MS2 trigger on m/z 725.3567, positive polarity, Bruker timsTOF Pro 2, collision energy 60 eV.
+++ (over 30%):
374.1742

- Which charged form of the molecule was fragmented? [2M+Na]+
- Determine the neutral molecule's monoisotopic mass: 351.1834
- Which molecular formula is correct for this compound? C22H25NO3
- Elemental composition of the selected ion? C44H50N2NaO6+
